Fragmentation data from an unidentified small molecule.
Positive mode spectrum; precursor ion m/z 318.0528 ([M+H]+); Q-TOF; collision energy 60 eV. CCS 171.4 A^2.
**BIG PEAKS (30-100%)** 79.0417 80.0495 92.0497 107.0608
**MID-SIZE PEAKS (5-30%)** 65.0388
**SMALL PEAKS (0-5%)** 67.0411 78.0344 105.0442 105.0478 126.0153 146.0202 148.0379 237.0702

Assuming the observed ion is [M+H]+, M is 318.0528 - 1.0073 = 317.0455 Da.
Against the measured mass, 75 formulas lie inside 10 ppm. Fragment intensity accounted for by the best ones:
C15H12FN3S2 -0.5 ppm, 100%
C11H9F2N3O6 -1.3 ppm, 100%
C12H10F3N3O2S +3.0 ppm, 100%
Fragment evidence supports C12H10F3N3O2S and C15H12FN3S2 equally; accepted formula C12H10F3N3O2S at +3.0 ppm with RDBE 8.
The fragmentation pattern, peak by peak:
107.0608 C6H7N2+, loss of C6H4F3NO2S
92.0497 C6H6N+, loss of C6H5F3N2O2S
80.0495 C5H6N+, loss of C7H5F3N2O2S
79.0417 C5H5N+, loss of C7H6F3N2O2S
78.0344 C5H4N+, loss of C7H7F3N2O2S
Conclusion: N-[(pyridin-3-yl)methyl]-5-(trifluoromethyl)pyridine-2-sulfonamide, C12H10F3N3O2S, O=S(=O)(NCc1cccnc1)c1ccc(C(F)(F)F)cn1.
